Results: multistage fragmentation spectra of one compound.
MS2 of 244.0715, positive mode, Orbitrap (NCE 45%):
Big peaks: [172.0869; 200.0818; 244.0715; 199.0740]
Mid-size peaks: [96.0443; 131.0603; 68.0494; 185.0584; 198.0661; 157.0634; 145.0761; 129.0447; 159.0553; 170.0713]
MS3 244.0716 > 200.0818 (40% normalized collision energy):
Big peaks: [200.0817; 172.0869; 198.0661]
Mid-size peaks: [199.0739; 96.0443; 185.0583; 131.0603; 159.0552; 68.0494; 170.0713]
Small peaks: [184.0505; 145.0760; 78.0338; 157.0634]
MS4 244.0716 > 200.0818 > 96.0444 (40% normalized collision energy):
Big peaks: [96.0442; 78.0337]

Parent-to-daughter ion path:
C12H10N3O3+ -(CO2)-> C11H10N3O+
Adduct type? [M+H]+
Formula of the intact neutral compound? C12H9N3O3
Structure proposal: Cn1c(C(=O)O)cc2c(=O)n3ccccc3nc21
